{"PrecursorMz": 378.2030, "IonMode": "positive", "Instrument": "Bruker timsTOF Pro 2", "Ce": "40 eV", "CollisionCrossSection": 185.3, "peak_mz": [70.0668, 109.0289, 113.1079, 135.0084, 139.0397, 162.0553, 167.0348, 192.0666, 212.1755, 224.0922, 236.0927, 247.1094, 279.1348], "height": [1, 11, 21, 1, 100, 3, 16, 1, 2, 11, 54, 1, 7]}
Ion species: [M+H]+
Exact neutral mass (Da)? 377.1951
Provide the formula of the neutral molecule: C19H27N3O5
Q: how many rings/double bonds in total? 8
Annotation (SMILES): O=C(CN1CCCN(C(=O)c2ccoc2CC(=O)OC)CC1)N1CCCC1
